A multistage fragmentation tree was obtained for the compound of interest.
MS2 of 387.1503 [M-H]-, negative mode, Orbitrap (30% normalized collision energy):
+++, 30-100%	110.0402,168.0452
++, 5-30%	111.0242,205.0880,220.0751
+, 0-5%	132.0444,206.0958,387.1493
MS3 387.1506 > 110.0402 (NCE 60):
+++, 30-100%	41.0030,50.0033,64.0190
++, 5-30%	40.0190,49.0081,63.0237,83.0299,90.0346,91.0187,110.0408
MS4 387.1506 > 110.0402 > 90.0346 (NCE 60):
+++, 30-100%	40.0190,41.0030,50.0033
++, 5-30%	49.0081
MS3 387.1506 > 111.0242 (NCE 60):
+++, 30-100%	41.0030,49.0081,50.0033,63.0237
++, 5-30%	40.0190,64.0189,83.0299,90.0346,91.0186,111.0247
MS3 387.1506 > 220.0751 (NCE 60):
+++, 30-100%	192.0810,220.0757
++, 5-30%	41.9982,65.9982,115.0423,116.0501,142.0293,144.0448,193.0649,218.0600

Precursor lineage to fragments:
C24H20FN2O2- -(C15H17FN2O2)-> C9H3-
Formula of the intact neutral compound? C24H21FN2O2
Canonical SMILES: O=C(COc1ccc(F)cc1)NCC(c1ccccc1)c1c[nH]c2ccccc12
